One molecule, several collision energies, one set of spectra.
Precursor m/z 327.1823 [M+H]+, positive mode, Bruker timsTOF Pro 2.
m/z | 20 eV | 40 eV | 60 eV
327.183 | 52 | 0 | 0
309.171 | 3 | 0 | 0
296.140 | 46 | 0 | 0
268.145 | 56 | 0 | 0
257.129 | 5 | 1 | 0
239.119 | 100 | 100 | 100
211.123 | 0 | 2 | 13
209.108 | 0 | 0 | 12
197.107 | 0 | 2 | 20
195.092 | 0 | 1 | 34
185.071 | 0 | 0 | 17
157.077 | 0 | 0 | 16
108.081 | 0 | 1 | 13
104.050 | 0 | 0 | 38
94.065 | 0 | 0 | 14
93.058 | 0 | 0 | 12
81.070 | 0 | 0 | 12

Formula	C18H22N4O2
Smiles	C1CCCc2c(C(=O)NCC(=O)NC)nc(-c3ccccc3)n2C1
Name	N-methyl-2-({3-phenyl-5H,6H,7H,8H,9H-imidazo[1,5-a]azepin-1-yl}formamido)acetamide
